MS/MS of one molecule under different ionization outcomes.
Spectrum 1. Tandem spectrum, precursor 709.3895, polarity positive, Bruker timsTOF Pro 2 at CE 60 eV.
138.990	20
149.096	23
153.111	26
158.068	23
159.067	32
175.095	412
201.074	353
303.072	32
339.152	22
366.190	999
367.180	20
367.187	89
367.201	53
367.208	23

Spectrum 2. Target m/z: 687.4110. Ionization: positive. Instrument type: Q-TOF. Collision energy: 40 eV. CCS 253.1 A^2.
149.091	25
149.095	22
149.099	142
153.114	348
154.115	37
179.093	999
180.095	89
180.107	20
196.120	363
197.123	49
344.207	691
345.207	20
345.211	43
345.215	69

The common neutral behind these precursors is 343.2001 from 709.3895 as [2M+Na]+; 343.2019 from 687.4110 as [2M+H]+.
Q: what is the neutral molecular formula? C18H25N5O2
Major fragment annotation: from the [2M+H]+ precursor, 344.207 C18H26N5O2+, 196.120 C8H14N5O+, 179.093 C8H11N4O+, 153.114 C7H13N4+
Give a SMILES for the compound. COc1ccc(C)cc1C(C)NC(=O)NCCc1nnc2n1CCC2
